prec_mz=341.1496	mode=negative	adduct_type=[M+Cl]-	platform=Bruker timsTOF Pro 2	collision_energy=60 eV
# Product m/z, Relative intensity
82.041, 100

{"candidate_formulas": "C14H22N6O2 (-0.7 ppm), C19H24F2O (+2.2 ppm), C15H31O2PS (+6.4 ppm), C14H24F6 (+6.5 ppm); 19 CHNOPSFCl formulas within 10 ppm", "formula": "C14H22N6O2", "fragments": "82.041 C3H4N3-", "smiles": "n1ccc(NC(=O)Nc2cnn(CCOC)c2)n1CC(C)C", "name": "3-[1-(2-methoxyethyl)-1H-pyrazol-4-yl]-1-[1-(2-methylpropyl)-1H-pyrazol-5-yl]urea"}
